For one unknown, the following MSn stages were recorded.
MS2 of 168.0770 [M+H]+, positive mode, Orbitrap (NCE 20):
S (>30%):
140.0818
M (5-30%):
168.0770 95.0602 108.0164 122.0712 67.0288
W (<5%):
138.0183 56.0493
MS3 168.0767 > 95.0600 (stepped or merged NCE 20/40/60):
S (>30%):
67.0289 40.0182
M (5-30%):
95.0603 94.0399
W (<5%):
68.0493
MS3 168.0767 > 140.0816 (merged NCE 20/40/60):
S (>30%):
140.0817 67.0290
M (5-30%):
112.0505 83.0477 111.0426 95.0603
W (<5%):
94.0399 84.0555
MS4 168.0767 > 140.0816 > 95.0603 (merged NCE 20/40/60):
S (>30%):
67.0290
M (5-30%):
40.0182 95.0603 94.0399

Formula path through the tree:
C7H10N3O2+ -(CO)-> C6H10N3O+ -(CH3NO)-> C5H7N2+
{"formula": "C7H9N3O2", "smiles": "CCNc1cncc(C(=O)O)n1"}
